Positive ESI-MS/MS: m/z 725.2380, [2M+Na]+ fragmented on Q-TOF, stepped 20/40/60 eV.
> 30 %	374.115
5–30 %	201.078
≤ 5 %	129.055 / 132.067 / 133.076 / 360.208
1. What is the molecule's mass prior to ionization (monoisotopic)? 351.1253
2. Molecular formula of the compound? C16H21N3O4S
3. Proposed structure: C(CN(c1ccc(C)cc1)S(=O)(=O)c1cn(C(C)C)cn1)C(=O)O
